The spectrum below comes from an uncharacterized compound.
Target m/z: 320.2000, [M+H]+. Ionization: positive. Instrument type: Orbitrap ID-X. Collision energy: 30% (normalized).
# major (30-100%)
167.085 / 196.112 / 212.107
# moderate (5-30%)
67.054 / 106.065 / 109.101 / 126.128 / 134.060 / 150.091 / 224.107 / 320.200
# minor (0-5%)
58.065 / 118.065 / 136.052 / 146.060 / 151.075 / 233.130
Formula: C22H25NO
Smiles: c1ccccc1C(C(=O)NCCC1=CCCCC1)c1ccccc1
